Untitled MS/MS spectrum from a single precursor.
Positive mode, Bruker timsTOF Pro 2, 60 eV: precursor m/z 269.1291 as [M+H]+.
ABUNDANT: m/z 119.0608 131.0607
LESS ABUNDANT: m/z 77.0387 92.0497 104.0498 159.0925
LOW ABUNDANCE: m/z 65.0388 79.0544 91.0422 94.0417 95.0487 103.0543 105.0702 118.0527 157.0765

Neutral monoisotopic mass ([M+H]+): 269.1291 - 1.0073 = 268.1218 Da
Taking C16H16N2O2 from the 19 candidates at 10 ppm (+2.4 ppm error, RDBE 10).
Proposed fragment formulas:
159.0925 C10H11N2+, loss of C6H6O2
131.0607 C8H7N2+, loss of C8H10O2
119.0608 C7H7N2+, loss of C9H10O2
79.0544 C6H7+, loss of C10H10N2O2
77.0387 C6H5+, loss of C10H12N2O2; phenyl
Here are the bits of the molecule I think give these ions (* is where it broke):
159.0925 *CC(*)Cn1cnc2ccccc21
131.0607 *Cn1cnc2ccccc21
119.0608 *n1cnc2ccccc21
79.0544 *c1ccccc1
Record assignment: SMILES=OC(COc1ccccc1)Cn1cnc2ccccc21; formula=C16H16N2O2
